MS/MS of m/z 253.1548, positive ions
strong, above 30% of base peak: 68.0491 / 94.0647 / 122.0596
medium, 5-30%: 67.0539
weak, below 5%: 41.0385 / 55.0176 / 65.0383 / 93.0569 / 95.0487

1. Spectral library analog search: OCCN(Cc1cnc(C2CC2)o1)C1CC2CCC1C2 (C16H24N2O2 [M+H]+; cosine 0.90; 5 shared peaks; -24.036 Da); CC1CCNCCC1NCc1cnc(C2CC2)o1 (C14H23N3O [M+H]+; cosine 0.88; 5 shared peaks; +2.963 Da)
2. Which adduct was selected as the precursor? [M+H]+
3. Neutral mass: 252.1474
4. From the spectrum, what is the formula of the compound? C13H20N2O3
5. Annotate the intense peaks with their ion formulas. 122.0596 C7H8NO+, 94.0647 C6H8N+, 68.0491 C4H6N+
6. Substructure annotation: alcohol; tertiary amine; piperidine
7. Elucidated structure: OCC1CN(Cc2cnc(C3CC3)o2)CCC1O
8. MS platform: Orbitrap ID-X
9. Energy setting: NCE 60%
